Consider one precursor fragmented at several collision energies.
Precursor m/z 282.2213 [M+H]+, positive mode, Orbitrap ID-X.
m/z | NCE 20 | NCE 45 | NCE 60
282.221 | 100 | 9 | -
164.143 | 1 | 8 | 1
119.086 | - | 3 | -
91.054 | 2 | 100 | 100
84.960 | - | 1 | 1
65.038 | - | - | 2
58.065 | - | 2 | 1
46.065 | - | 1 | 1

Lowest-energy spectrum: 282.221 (C20H28N+) on top. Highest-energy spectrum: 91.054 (C7H7+) on top.
Question: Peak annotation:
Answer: 91.054 C7H7+
Question: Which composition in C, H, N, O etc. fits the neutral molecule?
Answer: C20H27N
Question: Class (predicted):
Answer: Phenylpropylamines
Question: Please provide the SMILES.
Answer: CCN(CCCc1ccccc1)CCCc1ccccc1
Question: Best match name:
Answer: Alverine
